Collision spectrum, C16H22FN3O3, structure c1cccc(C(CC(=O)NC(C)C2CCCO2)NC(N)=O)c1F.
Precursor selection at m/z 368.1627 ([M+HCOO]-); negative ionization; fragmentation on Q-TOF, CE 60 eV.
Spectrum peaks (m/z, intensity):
strong (>30%): 95.030 [C6H4F-] 144.045 [C9H6NO-]
medium (5-30%): 75.023 [C6H3-] 93.034 [C6H5O-] 118.029 121.046 [C8H6F-] 138.093 143.037 242.119
weak (<5%): 114.092 [C6H12NO-] 116.049 117.034 120.044 [C7H6NO-] 156.103 [C8H14NO2-] 164.054
Ion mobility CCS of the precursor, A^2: 185.4
